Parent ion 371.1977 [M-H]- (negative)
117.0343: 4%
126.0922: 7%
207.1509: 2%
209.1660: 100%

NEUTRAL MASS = 372.2049
FORMULA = C21H28N2O4
FRAGMENTS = 209.1660 C12H21N2O-; 126.0922 C7H12NO-; 117.0343 C8H5O-
RDBE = 9
SMILES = O=C(O)c1ccc(CC(=O)N2CCC(NC(=O)C3CCCCC3)CC2)cc1
INSTRUMENT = Orbitrap ID-X
COLLISION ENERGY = NCE 45%
